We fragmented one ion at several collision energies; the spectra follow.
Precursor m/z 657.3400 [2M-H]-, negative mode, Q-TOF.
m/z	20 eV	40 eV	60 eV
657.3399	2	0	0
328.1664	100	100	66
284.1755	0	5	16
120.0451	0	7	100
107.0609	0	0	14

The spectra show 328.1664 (C18H22N3O3-) as the strongest signal at low energy, with 120.0451 (C7H6NO-) taking its place at high energy.
1. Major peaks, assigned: 328.1664 C18H22N3O3-, 284.1755 C17H22N3O-, 120.0451 C7H6NO-, 107.0609 C6H7N2-
2. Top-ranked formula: C18H23N3O3
3. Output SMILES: Cc1nn(C(C)(C)C)cc1C(C)NC(=O)c1cccc(C(=O)O)c1
